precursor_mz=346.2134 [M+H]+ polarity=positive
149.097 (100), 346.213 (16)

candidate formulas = C17H32NO4P (-2.2 ppm), C19H27N3O3 (+2.6 ppm), C13H29F2N3O5 (-4.1 ppm), C17H24FN7 (-4.6 ppm), C14H27F4N3O2 (+6.3 ppm); 27 CHNOPSFCl formulas within 10 ppm
formula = C19H27N3O3
fragments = 149.097 C10H13O+
smiles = CCc1cc(OC)ccc1CN1CC(N2CC(C(=O)NC)CC2=O)C1
instrument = Bruker timsTOF Pro 2
collision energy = 20 eV
ccs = 188.2
